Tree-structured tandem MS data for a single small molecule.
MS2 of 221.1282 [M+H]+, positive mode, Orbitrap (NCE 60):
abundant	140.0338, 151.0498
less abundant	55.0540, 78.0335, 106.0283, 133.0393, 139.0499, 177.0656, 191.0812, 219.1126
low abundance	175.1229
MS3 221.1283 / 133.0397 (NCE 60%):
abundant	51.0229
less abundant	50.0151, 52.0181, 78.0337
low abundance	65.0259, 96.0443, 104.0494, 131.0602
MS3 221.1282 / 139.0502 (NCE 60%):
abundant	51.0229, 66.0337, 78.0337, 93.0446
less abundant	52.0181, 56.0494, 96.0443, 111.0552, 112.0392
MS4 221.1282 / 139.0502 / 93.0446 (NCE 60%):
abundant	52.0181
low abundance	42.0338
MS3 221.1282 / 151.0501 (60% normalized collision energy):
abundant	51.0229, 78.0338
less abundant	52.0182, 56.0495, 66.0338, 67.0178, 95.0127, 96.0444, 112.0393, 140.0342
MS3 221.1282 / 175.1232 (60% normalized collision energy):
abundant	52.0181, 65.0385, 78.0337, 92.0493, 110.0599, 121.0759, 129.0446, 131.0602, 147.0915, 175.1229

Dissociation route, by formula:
C12H17N2O2+, minus C5H12O gives C7H5N2O+
C12H17N2O2+, minus C6H10 gives C6H7N2O2+, minus CH2O2 gives C5H5N2+
C12H17N2O2+, minus C5H10 gives C7H7N2O2+
C12H17N2O2+, minus CH2O2 gives C11H15N2+
Elemental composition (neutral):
C12H16N2O2
Proposed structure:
CC1CCN(c2ccc(C(=O)O)cn2)CC1
